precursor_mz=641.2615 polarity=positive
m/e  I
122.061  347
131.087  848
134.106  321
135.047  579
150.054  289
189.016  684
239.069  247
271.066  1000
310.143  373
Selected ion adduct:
[2M+Na]+
Give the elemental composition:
C19H19NO3
Precursor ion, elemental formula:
C38H38N2NaO6+
Assigned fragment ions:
135.047 C8H7O2+; 131.087 C10H11+; 122.061 C7H8NO+
Suggested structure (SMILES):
Cc1cccc(C2(C(=O)NCc3ccc(C(=O)O)cc3)CC2)c1
Instrument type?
Bruker timsTOF Pro 2
Collision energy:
60 eV
CCS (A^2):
246.9
